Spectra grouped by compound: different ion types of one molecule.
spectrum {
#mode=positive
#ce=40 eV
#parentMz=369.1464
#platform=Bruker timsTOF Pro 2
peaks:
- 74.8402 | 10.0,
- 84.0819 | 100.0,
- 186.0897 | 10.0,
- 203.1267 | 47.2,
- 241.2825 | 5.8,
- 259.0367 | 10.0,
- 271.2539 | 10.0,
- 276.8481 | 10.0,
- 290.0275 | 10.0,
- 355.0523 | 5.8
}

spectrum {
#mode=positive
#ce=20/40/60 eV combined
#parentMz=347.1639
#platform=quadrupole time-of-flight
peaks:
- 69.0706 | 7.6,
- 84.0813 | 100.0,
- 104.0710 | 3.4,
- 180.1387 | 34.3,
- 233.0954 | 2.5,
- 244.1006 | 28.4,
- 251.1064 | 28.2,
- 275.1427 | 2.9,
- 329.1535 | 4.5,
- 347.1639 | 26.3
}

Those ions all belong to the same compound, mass 346.1572 from 369.1464 as [M+Na]+; 346.1566 from 347.1639 as [M+H]+.
Best-fit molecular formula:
C15H26N2O5S
Which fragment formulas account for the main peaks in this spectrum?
from the [M+H]+ precursor, 251.1064 C9H19N2O4S+; 244.1006 C11H18NO3S+; 180.1387 C11H18NO+; 84.0813 C5H10N+; 69.0706 C5H9+
Propose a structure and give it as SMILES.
CN(CCC(=O)O)S(=O)(=O)C1CCCN(C(=O)C2CCCC2)C1
